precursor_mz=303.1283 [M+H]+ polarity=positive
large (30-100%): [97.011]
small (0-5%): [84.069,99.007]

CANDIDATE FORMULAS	C12H19FN4O2S (-0.8 ppm), C10H21F2N2O4P (+1.1 ppm), C15H18N4OS (+3.0 ppm), C20H15FN2 (-3.0 ppm), C12H14N8O2 (-9.8 ppm); 39 CHNOPSFCl formulas within 10 ppm
FORMULA	C15H18N4OS
FRAGMENTS	97.011 C5H5S+
GROUPS	amide; tertiary amine; piperazine; thiophene
SMILES	Cc1cnc(C(=O)N2CCN(Cc3ccsc3)CC2)cn1
NAME	2-methyl-5-{4-[(thiophen-3-yl)methyl]piperazine-1-carbonyl}pyrazine
INSTRUMENT	Bruker timsTOF Pro 2
COLLISION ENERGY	40 eV
CCS	175.2
